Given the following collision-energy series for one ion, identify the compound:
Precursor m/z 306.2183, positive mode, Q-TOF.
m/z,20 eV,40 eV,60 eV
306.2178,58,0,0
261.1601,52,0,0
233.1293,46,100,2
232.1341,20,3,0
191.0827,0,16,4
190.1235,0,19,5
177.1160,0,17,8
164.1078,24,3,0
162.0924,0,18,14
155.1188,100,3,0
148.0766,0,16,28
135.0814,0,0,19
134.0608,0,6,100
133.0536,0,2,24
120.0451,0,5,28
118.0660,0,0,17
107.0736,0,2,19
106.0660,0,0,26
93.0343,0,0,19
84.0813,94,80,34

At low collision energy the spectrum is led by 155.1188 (C8H15N2O+); at high energy, 134.0608 (C8H8NO+) takes over.
Adduct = [M+H]+
Fragments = 261.1601 C15H21N2O2+; 233.1293 C13H17N2O2+; 232.1341 C14H18NO2+; 190.1235 C12H16NO+; 177.1160 C11H15NO+; 164.1078 C10H14NO+; 162.0924 C10H12NO+; 155.1188 C8H15N2O+
Formula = C17H27N3O2
Smiles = CCCOc1cccc(NC2CCN(C(=O)NCC)CC2)c1
